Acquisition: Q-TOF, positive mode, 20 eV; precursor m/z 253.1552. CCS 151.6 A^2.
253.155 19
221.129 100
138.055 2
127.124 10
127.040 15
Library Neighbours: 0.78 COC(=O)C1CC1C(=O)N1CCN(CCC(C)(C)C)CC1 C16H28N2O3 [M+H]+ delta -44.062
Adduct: [M+H]+
Formula: C13H20N2O3
Fragments: 221.129 C12H17N2O2+; 127.124 C7H15N2+; 127.040 C6H7O3+
Neutral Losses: CH4O (methanol) to 221.129
Rdbe: 5
Smiles: COC(=O)C1CC1C(=O)N1CCN(C2CC2)CC1
